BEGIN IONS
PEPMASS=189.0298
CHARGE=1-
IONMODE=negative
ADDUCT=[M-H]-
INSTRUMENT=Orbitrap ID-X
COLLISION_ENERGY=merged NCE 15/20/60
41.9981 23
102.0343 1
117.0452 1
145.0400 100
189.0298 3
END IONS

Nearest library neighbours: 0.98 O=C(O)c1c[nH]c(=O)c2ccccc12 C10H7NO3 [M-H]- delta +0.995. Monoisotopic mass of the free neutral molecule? 190.0378. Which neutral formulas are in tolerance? C5H10F3O2P (+0.1 ppm), C6H10ClF3O (-0.8 ppm), C7H8F2N2S (-2.9 ppm), C9H6N2O3 (-4.0 ppm). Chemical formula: C9H6N2O3. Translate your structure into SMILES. c1(C(=O)O)n[nH]c(=O)c2ccccc12.
